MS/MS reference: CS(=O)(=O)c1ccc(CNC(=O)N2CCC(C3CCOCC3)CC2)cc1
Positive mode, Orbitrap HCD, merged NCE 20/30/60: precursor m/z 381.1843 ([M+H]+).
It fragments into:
strong (>30%): 170.1539
medium (5-30%): 67.0539 81.0695 84.0805 107.0488 196.1331 381.1843
weak (<5%): 44.0493 55.0540 56.0492 79.0539 93.0696
